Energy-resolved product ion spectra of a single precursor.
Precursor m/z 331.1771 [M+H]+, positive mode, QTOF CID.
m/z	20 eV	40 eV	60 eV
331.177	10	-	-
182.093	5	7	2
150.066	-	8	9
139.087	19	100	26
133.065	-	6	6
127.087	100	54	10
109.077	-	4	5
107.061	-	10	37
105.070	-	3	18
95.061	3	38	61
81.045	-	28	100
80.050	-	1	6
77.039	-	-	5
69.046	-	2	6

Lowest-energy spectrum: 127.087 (C6H11N2O+) on top. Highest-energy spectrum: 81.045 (C4H5N2+) on top.
Major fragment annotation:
139.087 C7H11N2O+, 127.087 C6H11N2O+, 107.061 C6H7N2+, 105.070 C8H9+, 95.061 C5H7N2+, 81.045 C4H5N2+
What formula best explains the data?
C17H22N4O3
Suggested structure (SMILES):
COCCn1cc(CNC(=O)NC2COc3ccccc3C2)cn1
